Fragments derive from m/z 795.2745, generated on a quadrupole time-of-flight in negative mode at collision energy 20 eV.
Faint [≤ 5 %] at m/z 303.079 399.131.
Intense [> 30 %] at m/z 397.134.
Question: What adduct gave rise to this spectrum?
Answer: [2M-H]-
Question: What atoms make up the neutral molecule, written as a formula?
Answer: C20H22N4O3S
